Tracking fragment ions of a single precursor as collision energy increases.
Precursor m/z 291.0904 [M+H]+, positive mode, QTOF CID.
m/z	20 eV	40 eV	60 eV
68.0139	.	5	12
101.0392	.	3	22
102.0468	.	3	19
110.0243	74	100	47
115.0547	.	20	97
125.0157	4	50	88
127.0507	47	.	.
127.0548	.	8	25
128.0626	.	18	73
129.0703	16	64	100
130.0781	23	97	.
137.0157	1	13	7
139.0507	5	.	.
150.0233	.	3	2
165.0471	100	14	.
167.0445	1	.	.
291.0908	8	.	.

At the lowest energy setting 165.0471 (C10H10Cl+) is the base peak; at the highest, 129.0703 (C10H9+) is.
Fragments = 165.0471 C10H10Cl+; 137.0157 C8H6Cl+; 130.0781 C10H10+; 129.0703 C10H9+; 128.0626 C10H8+; 127.0548 C10H7+; 127.0507 C5H7N2O2+; 125.0157 C7H6Cl+
Formula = C15H15ClN2O2
Smiles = Cc1ocnc1C(=O)NCC1(c2ccccc2Cl)CC1
